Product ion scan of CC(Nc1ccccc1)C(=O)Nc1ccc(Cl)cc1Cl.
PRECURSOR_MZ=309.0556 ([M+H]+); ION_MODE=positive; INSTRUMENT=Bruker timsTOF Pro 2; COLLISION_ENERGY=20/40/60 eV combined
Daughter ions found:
77.038 73 C6H5+
93.058 28 C6H7N+
103.054 42 C8H7+
118.065 51 C8H8N+
120.081 999 C8H10N+
CCS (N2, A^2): 167.1
